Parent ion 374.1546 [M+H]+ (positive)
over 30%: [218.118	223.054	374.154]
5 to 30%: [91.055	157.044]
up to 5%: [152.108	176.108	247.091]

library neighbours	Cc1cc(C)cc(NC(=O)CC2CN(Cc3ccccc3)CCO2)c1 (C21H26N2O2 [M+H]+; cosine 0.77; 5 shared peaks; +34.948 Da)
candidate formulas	C13H29Cl2N5OS (+0.9 ppm), C19H23N3O3S (+3.5 ppm), C11H21F6N3O4 (+9.9 ppm); 85 CHNOPSFCl formulas within 10 ppm
formula	C19H23N3O3S
diagnostic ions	91.055 = benzyl/tropylium
smiles	O=C(CC1CN(Cc2ccccc2)CCO1)Nc1nc2c(s1)COCC2
instrument	Bruker timsTOF Pro 2
collision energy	20 eV
